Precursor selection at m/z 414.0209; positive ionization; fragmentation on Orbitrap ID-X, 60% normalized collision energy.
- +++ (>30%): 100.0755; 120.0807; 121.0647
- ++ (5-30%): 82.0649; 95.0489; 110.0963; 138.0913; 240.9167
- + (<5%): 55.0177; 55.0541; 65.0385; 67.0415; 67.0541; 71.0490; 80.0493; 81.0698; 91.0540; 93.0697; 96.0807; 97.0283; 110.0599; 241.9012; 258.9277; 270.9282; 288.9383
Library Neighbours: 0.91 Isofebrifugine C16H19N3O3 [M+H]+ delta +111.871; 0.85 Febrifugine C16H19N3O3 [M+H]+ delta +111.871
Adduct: [M+H]+
Formula: C16H17BrClN3O3
Fragments: 240.9167 C8H3BrClN2+; 138.0913 C8H12NO+; 121.0647 C8H9O+; 120.0807 C8H10N+; 110.0963 C7H12N+; 100.0755 C5H10NO+; 95.0489 C6H7O+; 82.0649 C5H8N+
Rdbe: 9
Np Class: Alkaloids; Anthranilic acid alkaloids
Smiles: O=C(CC1NCCCC1O)Cn1cnc2cc(Br)c(Cl)cc2c1=O
Name: Halofuginone
Reported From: Hydrangea febrifuga
